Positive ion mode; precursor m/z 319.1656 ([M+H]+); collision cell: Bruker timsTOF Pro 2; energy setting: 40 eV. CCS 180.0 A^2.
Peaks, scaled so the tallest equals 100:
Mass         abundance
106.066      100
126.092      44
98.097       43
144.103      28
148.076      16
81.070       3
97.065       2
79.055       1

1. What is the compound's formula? C17H22N2O4
2. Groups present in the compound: carboxylic acid, amide, benzene ring, piperidine
3. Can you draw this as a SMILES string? CC(=O)Nc1ccc(CC(=O)N2CC(C(=O)O)CCC2C)cc1
